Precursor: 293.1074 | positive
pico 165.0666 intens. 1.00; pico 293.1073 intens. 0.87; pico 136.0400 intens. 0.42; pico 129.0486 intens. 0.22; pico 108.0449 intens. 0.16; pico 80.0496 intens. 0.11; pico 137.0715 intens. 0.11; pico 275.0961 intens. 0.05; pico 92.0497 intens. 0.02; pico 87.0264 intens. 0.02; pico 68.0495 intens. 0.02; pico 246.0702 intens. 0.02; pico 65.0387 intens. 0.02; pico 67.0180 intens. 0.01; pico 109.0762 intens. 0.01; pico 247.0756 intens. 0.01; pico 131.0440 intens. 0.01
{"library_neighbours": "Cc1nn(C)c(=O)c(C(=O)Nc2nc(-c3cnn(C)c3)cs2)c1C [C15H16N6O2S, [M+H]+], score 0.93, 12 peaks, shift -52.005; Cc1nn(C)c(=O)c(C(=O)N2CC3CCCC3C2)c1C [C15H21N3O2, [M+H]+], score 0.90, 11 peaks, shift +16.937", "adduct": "[M+H]+", "candidate_formulas": "C13H16N4O2S (+2.5 ppm), C8H17ClN8S (+5.4 ppm), C14H17N2O3P (+8.4 ppm); 40 CHNOPSFCl formulas within 10 ppm", "formula": "C13H16N4O2S", "rdbe": "8", "name": "N-(4,5-dimethyl-1,3-thiazol-2-yl)-2,5,6-trimethyl-3-oxo-2,3-dihydropyridazine-4-carboxamide", "smiles": "Cc1nc(NC(=O)c2c(C)c(C)nn(C)c2=O)sc1C", "instrument": "Bruker timsTOF Pro 2", "collision_energy": "20/40/60 eV combined", "ccs": "165.0"}
